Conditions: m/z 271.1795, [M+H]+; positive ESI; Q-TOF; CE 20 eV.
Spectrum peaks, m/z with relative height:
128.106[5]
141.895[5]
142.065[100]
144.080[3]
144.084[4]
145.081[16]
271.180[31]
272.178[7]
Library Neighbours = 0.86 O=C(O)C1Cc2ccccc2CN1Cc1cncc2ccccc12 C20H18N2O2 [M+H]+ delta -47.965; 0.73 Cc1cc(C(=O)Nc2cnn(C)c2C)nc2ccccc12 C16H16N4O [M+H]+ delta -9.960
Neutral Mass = 270.1732
Candidate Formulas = C12H22F4N2 (+1.2 ppm), C17H22N2O (-3.7 ppm), C9H24ClFN6 (-4.7 ppm), C14H23FN2O2 (-7.9 ppm), C15H27O2P (-9.8 ppm); 8 CHNOPSFCl formulas within 10 ppm
Formula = C17H22N2O
Groups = alcohol, tertiary amine, benzene ring, pyridine, piperidine
Smiles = CC1CCN(Cc2cccc3ncccc23)C(CO)C1
